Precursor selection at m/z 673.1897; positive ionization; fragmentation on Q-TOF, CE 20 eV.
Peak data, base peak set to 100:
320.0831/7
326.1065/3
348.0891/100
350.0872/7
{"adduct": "[2M+Na]+", "formula": "C16H15N5OS", "fragments": "348.0891 C16H15N5NaOS+", "smiles": "O=C(Cn1nnc(-c2cccs2)n1)N1CCc2ccccc2C1"}
